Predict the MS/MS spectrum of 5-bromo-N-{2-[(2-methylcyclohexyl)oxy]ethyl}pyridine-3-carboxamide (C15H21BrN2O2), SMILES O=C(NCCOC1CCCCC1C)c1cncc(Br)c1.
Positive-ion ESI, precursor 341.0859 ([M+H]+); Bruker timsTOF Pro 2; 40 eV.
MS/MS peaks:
(97.102 | 25) (148.064 | 31) (155.945 | 28) (157.960 | 20) (183.940 | 100) (185.955 | 46) (211.958 | 32) (226.982 | 73) (244.992 | 59).
